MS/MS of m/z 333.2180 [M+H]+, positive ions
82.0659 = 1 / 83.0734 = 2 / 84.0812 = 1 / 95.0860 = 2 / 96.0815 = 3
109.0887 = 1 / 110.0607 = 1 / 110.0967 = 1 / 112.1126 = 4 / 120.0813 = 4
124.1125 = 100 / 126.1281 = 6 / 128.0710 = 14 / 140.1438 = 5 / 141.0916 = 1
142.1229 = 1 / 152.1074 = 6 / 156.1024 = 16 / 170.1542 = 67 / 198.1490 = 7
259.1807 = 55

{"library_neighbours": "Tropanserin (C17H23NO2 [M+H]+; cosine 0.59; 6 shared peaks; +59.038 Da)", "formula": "C19H28N2O3", "smiles": "CCCC1(C(=O)OCC)CCCN1CC(=O)Nc1ccccc1C", "instrument": "Bruker timsTOF Pro 2", "collision_energy": "40 eV", "ccs": "180.5"}
